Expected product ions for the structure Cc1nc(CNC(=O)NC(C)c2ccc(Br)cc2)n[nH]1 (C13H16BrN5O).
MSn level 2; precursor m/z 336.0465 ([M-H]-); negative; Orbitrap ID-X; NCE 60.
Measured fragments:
{[41.014, 8]; [82.041, 26]; [95.048, 9]; [111.067, 100]}
